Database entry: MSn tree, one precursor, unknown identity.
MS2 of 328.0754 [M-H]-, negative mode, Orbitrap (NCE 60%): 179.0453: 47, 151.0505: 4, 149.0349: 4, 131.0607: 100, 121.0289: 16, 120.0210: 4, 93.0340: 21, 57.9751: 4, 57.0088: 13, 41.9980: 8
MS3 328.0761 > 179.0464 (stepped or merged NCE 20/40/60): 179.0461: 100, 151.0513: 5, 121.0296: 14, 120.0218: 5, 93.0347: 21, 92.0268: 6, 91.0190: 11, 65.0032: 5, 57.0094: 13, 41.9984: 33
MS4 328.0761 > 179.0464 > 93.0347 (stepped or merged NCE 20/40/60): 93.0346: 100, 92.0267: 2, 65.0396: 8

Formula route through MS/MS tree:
C16H14N3O3S- -(C8H7NS)-> C8H7N2O3- -(C2H2N2O2)-> C6H5O-
State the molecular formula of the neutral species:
C16H15N3O3S
Please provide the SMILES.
Cc1cccc(NC(=S)NNC(=O)c2ccc3c(c2)OCO3)c1
